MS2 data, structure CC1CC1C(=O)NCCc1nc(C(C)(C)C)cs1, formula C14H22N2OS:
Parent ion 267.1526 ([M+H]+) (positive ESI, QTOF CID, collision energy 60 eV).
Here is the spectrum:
productMz: [112.0217, 138.0377, 141.0605, 152.0535, 153.0608, 154.0571, 156.0843, 168.0849]
intensity: [0.09, 0.24, 0.08, 1.00, 0.50, 0.10, 0.06, 0.22]
Collision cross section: 163.5
